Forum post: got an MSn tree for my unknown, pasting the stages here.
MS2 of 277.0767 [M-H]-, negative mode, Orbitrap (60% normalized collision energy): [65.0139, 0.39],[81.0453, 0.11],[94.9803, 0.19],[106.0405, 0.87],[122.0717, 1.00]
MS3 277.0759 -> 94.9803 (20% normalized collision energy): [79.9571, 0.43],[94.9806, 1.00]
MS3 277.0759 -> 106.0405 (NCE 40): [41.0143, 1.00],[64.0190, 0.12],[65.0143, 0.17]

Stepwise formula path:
C12H13N4O2S- -(C7H9NO2S)-> C5H4N3-
{"formula": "C12H14N4O2S", "class": "Benzenesulfonamides", "smiles": "c1c(C)nc(C)nc1NS(=O)(=O)c1ccc(N)cc1", "name": "Sulfisomidine"}
